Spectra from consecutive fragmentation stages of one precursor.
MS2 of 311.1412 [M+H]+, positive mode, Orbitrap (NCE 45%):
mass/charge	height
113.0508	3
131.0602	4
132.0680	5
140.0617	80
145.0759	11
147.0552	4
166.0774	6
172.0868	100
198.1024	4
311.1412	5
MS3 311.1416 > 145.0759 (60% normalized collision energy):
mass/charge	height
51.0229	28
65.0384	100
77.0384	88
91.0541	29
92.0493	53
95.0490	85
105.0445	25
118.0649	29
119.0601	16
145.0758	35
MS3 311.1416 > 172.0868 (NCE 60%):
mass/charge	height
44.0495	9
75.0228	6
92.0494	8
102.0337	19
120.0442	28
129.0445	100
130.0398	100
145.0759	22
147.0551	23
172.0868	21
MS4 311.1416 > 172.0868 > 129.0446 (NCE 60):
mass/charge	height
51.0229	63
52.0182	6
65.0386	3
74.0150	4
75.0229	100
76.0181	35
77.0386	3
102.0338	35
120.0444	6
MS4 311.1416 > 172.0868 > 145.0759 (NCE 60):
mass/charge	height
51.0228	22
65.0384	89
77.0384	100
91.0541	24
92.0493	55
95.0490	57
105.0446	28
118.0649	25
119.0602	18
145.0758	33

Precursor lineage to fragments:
C16H16FN6+ -(C6H6FN3)-> C10H10N3+ -(C2H5N)-> C8H5N2+
C16H16FN6+ -(C6H6FN3)-> C10H10N3+ -(CHN)-> C9H9N2+
Question: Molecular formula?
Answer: C16H15FN6
Question: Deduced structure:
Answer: Fc1cnc(N2CCN(c3cnc4ccccc4n3)CC2)nc1
